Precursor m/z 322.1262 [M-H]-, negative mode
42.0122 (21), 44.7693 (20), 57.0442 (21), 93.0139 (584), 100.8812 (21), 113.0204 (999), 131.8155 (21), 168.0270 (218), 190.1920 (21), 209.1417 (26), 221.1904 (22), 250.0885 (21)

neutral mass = 323.1333
formula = C17H19F2NO3
rdbe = 8
smiles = O=C(O)CCN(Cc1ccc(F)c(F)c1)C(=O)C1CC1C1CC1
instrument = Bruker timsTOF Pro 2
collision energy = 60 eV
ccs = 187.2
